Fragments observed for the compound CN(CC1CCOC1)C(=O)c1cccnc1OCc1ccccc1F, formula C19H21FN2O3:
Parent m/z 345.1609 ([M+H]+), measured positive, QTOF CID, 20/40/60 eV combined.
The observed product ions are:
83.029/5 109.046/100[C7H6F+] 230.061/49[C13H9FNO2+] 345.161/19[C19H22FN2O3+]
